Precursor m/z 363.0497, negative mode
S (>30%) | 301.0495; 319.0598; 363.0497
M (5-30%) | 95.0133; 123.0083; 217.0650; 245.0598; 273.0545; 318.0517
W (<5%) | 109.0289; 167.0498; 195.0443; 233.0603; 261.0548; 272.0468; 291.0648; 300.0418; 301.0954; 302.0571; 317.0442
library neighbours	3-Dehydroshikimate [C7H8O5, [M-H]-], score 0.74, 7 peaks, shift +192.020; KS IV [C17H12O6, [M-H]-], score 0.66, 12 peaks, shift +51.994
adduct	[M-H]-
candidate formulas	C12H19ClF2O6S (+3.0 ppm), C20H12O7 (-3.6 ppm), C12H14ClFN4O6 (-4.4 ppm); 76 CHNOPSFCl formulas within 5 ppm
formula	C20H12O7
precursor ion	C20H11O7-
class	Benzopyrans / 1-benzopyrans
name	Gallein
smiles	O=C1OC2(c3ccccc31)c1ccc(O)c(O)c1Oc1c2ccc(O)c1O
instrument	Orbitrap ID-X
collision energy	merged NCE 20/30/60
